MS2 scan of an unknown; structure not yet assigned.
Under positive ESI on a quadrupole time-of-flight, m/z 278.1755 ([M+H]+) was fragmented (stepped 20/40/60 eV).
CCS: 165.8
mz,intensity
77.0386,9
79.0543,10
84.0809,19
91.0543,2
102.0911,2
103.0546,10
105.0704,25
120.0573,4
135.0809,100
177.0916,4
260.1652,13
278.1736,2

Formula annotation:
C16H23NO3
Please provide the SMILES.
COc1ccccc1C(C)CC(=O)NC1CC(C)(O)C1
